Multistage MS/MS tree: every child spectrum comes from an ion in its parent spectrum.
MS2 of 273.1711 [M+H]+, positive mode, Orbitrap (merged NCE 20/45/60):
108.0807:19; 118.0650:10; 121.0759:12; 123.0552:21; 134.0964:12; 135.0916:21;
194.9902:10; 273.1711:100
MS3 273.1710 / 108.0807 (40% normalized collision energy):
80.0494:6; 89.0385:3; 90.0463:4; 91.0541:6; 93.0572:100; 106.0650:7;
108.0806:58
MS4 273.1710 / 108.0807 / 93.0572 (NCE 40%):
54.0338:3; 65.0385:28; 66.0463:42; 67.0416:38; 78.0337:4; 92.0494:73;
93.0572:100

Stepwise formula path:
C15H21N4O+, minus C8H11N3O gives C7H10N+, minus CH3 gives C6H7N+
1. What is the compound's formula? C15H20N4O
2. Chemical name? N-[1-(3-ethylpyridin-4-yl)ethyl]-1,3-dimethyl-1H-pyrazole-5-carboxamide
3. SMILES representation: CCc1cnccc1C(C)NC(=O)c1cc(C)nn1C
